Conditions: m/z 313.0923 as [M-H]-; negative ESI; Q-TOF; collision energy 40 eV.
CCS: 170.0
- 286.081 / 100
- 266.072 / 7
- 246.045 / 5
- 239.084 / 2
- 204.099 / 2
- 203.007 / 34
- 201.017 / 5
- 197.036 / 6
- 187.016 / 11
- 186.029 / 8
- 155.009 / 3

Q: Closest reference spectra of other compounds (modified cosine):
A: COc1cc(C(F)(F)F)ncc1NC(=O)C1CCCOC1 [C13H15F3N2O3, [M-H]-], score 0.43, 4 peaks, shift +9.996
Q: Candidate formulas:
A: C14H17F2N2O2P (0.0 ppm), C13H13F3N4O2 (+1.6 ppm), C10H17ClF6N2 (+3.6 ppm); 54 CHNOPSFCl formulas within 10 ppm
Q: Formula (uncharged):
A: C13H13F3N4O2
Q: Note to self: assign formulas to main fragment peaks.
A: 286.081 C12H11F3N3O2-; 186.029 C7H3F3N3-
Q: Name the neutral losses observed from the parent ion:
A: CHN (hydrogen cyanide) to 286.081
Q: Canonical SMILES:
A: CC1OCCN(c2nc(C(F)(F)F)ccc2C#N)C1C(N)=O
